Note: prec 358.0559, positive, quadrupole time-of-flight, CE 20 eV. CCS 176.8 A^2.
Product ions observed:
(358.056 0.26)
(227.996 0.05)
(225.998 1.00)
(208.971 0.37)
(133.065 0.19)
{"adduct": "[M+H]+", "formula": "C17H16BrN3O", "smiles": "OC1Cc2ccccc2C1NCc1cn2ccc(Br)cc2n1"}
